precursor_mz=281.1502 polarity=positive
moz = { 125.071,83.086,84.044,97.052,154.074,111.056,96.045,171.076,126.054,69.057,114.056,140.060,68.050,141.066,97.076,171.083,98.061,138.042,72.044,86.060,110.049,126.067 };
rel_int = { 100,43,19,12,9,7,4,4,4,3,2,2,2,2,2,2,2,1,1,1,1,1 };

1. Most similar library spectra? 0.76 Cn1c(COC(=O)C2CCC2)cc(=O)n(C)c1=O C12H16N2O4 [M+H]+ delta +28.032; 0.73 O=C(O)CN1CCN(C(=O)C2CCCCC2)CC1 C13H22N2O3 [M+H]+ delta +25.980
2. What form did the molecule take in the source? [M+H]+
3. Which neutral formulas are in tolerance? C14H20N2O4 (+2.2 ppm), C15H16N6 (-2.6 ppm), C13H25ClO4 (-4.3 ppm), C8H21N6O3P (+5.9 ppm), C13H23F2O2P (+9.1 ppm); 19 CHNOPSFCl formulas within 10 ppm
4. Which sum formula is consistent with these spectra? C14H20N2O4
5. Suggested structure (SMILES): C1CCC(C)(C(=O)OCc2cc(=O)n(C)c(=O)n2C)C1
6. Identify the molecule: (1,3-dimethyl-2,6-dioxo-1,2,3,6-tetrahydropyrimidin-4-yl)methyl 1-methylcyclopentane-1-carboxylate
7. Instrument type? Bruker timsTOF Pro 2
8. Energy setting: 60 eV
9. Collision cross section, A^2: 167.7
